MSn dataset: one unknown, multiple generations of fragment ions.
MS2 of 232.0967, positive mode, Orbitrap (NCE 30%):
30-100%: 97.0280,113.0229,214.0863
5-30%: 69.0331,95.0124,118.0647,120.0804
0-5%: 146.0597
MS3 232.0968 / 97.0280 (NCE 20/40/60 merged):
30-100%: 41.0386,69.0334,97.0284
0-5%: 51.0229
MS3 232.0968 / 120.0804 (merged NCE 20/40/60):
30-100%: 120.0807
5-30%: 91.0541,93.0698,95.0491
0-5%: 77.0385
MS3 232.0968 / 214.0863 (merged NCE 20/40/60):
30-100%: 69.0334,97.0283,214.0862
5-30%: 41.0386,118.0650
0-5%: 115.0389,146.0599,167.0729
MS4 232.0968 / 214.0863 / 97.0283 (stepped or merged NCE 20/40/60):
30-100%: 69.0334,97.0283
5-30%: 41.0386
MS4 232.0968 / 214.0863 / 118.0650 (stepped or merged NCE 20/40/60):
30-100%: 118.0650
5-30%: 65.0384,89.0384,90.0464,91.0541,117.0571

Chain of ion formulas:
C13H14NO3+, minus C8H9NO gives C5H5O2+
C13H14NO3+, minus C5H4O3 gives C8H10N+
C13H14NO3+, minus H2O gives C13H12NO2+, minus C8H7N gives C5H5O2+
C13H14NO3+, minus H2O gives C13H12NO2+, minus C5H4O2 gives C8H8N+
1. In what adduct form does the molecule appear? [M+H]+
2. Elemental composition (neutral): C13H13NO3
3. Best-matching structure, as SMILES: O=C(O)C1(C(=O)N2Cc3ccccc3C2)CC1
